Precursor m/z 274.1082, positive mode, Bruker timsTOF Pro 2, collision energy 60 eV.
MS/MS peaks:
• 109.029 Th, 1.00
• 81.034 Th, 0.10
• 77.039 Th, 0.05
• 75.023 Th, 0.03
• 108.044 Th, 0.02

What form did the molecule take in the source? [M+H]+
MolecularFormula: C15H15NO4
Elucidated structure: CCOC(=O)c1ccc(NC(=O)c2occc2C)cc1
